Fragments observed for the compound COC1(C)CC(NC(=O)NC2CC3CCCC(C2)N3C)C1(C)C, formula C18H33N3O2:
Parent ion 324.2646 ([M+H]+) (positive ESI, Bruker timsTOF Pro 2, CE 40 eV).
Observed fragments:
324.265 (25) [C18H34N3O2+] 181.134 (100) [C10H17N2O+] 138.128 (85) [C9H16N+] 124.112 (15) [C8H14N+] 112.113 (10) [C7H14N+] 79.055 (12) [C6H7+]
CCS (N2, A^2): 192.5
